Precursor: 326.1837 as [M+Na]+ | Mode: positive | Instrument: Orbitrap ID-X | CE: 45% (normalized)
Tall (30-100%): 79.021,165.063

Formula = C17H25N3O2
Precursor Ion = C17H25N3NaO2+
Smiles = CC(NC(=O)N1CCCC1Cc1ccccc1)C(=O)N(C)C
